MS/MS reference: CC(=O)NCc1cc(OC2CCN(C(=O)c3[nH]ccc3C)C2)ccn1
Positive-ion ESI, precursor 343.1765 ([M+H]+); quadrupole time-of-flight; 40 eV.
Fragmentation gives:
| m/z | rel. int. | ion |
|---|---|---|
| 70.0654 | 35 | C4H8N+ |
| 78.0341 | 24 | C5H4N+ |
| 80.0497 | 26 | C5H6N+ |
| 96.0447 | 106 | C5H6NO+ |
| 108.0448 | 999 | C6H6NO+ |
| 125.0714 | 675 | C6H9N2O+ |
| 149.0715 | 347 | C8H9N2O+ |
| 167.0821 | 678 | C8H11N2O2+ |
| 177.1028 | 136 | C10H13N2O+ |
